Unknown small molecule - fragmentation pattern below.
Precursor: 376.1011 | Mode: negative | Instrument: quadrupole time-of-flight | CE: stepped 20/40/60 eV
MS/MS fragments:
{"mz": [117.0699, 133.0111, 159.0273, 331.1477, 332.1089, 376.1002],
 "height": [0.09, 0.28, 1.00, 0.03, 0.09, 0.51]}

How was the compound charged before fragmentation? [M-H]-
Formula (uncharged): C22H19NO3S
Proposed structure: O=C(O)C1CN(C(=O)c2sccc2-c2ccccc2)CC1c1ccccc1
